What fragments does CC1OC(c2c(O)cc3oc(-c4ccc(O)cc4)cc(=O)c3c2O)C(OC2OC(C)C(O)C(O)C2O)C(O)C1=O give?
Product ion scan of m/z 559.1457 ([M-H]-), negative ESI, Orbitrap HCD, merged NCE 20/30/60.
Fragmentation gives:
57.0344	6
59.0136	23
73.0293	4
85.0294	4
117.0346	6
161.0243	5
202.9982	9
269.0443	28
281.0441	25
282.0519	9
293.0443	16
295.0597	27
297.0390	7
309.0389	9
321.0386	41
322.0465	8
351.0474	5
351.0863	6
395.0752	100
559.1435	4
